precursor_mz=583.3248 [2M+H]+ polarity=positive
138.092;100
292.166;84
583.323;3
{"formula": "C15H21N3O3", "smiles": "CC(C)c1cc(C(=O)NC23CCCCC2NC(=O)C3)on1", "instrument": "Bruker timsTOF Pro 2", "collision_energy": "stepped 20/40/60 eV", "ccs": "236.6"}
